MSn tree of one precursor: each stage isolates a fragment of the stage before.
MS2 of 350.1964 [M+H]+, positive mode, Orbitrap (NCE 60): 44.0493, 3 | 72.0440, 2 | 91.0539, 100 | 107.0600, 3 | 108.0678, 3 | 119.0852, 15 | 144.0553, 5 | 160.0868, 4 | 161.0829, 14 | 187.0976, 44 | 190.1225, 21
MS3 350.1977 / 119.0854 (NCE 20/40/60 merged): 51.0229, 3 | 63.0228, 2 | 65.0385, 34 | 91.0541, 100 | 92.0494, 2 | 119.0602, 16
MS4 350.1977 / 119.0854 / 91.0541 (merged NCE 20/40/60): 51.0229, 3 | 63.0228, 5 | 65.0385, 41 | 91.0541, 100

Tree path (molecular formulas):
C20H24N5O+, minus C11H13N5O gives C9H11+, minus C2H4 gives C7H7+
Q: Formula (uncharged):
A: C20H23N5O
Q: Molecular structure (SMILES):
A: CCC(C(=O)NCCNc1ccc(-n2cccc2)nn1)c1ccccc1
